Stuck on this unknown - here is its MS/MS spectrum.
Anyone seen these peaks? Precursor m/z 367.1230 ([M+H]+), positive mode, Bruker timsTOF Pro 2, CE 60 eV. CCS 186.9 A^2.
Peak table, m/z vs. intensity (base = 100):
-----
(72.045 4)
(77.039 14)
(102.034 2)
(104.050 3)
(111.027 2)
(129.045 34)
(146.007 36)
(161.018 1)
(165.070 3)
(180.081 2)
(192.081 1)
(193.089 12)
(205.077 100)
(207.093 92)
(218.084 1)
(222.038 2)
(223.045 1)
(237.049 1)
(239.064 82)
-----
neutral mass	366.1150
diagnostic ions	77.039 = phenyl
formula	C19H18N4O2S
rdbe	13
smiles	CNC(=O)NC(=O)CCSc1nnc(-c2ccccc2)c2ccccc12
